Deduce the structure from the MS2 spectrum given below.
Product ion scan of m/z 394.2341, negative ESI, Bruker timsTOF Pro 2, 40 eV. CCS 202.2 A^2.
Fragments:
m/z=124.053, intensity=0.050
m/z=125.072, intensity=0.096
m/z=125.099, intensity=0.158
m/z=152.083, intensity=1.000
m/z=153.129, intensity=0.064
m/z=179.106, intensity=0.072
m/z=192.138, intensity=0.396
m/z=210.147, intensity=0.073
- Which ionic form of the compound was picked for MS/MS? [M+HCOO]-
- MolecularFormula: C19H31N3O3
- Elucidated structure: CCc1nn(C)c(OC)c1CNC(=O)C1CC(O)(C2CCCCC2)C1
- What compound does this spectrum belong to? 3-cyclohexyl-N-[(3-ethyl-5-methoxy-1-methyl-1H-pyrazol-4-yl)methyl]-3-hydroxycyclobutane-1-carboxamide
